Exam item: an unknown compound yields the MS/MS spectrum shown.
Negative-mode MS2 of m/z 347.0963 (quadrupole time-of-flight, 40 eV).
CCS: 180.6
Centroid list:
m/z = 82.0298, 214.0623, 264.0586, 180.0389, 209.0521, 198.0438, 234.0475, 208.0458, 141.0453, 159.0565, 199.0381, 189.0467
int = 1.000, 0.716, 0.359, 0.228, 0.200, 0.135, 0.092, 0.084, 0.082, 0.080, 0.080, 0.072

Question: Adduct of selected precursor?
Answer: [M-H]-
Question: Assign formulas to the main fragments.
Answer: 264.0586 C12H8F2N3O2-, 214.0623 C11H8N3O2-, 208.0458 C10H6F2N2O-, 198.0438 C11H6N2O2-, 189.0467 C10H6FN2O-, 159.0565 C9H7N2O-, 141.0453 C9H5N2-, 82.0298 C4H4NO-
Question: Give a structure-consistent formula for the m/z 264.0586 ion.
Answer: C12H8F2N3O2-
Question: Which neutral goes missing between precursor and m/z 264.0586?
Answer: C4H5NO
Question: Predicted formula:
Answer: C16H14F2N4O3
Question: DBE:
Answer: 11
Question: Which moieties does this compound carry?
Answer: amide; benzene ring; pyrazole
Question: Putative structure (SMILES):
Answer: Cc1cc(CNC(=O)c2c[nH]nc2-c2cccc(OC(F)F)c2)no1
